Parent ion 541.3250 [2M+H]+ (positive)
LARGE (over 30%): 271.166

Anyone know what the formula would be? C13H22N2O4
Instrument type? Bruker timsTOF Pro 2
Energy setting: 20 eV
CCS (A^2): 244.4
